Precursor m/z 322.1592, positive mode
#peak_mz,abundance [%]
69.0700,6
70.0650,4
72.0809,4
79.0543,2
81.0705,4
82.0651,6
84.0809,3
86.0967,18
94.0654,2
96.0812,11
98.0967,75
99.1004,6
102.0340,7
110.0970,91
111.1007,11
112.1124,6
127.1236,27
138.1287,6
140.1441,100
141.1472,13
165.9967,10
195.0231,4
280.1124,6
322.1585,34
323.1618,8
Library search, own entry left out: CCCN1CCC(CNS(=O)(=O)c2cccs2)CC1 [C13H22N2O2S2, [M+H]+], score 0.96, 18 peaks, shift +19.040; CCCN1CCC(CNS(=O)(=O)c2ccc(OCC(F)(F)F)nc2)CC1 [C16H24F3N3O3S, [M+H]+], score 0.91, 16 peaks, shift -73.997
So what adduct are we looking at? [M+H]+
Formulas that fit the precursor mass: C9H23N9S2 (+0.4 ppm), C16H23N3O2S (+2.6 ppm), C15H25ClFNO3 (+3.8 ppm); 33 CHNOPSFCl formulas within 10 ppm
Best-fit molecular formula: C16H23N3O2S
Write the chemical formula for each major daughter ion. 140.1441 C9H18N+, 110.0970 C7H12N+, 98.0967 C6H12N+
Output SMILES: CCCN1CCC(CNS(=O)(=O)c2cccc(C#N)c2)CC1
MS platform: Bruker timsTOF Pro 2
Energy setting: 40 eV
CCS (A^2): 179.9
